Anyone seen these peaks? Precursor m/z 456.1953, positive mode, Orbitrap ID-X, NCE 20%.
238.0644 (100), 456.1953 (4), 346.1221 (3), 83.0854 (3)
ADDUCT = [M+H]+
CANDIDATE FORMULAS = C24H29N3O4S (+0.3 ppm), C20H33F3NO3PS (+2.1 ppm), C13H29ClF3N7O5 (+2.1 ppm), C18H30N7O3PS (+2.6 ppm); 97 CHNOPSFCl formulas within 5 ppm
FORMULA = C24H29N3O4S
PRECURSOR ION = C24H30N3O4S+
RDBE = 12
GROUPS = amide, methoxy, aniline nitrogen, sulfonamide, benzene ring
SMILES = COc1ccc(C2CC(c3cccc(NS(C)(=O)=O)c3)=NN2C(=O)C2CCCCC2)cc1
